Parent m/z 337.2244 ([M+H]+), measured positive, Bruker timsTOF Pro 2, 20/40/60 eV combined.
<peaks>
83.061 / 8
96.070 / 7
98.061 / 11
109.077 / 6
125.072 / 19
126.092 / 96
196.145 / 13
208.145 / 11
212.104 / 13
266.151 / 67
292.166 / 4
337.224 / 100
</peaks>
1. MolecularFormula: C17H28N4O3
2. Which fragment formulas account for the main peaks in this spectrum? 266.151 C13H20N3O3+, 212.104 C9H14N3O3+, 208.145 C11H18N3O+, 196.145 C10H18N3O+, 126.092 C7H12NO+, 125.072 C6H9N2O+, 98.061 C5H8NO+, 83.061 C4H7N2+
3. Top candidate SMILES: CCN1CCOC(CNC(=O)COCC2CC2)C1c1cncn1C
4. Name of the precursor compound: 2-(cyclopropylmethoxy)-N-{[(2S,3S)-4-ethyl-3-(1-methyl-1H-imidazol-5-yl)morpholin-2-yl]methyl}acetamide
